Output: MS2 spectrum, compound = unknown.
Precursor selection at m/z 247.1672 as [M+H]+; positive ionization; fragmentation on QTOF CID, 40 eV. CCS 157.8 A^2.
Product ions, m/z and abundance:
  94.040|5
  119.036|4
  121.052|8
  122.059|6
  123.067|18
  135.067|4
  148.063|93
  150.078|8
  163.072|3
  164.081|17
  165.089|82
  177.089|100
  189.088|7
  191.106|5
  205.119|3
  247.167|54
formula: C12H18N6
smiles: CC1CCCCN1c1nc(N)nc2c1cnn2C
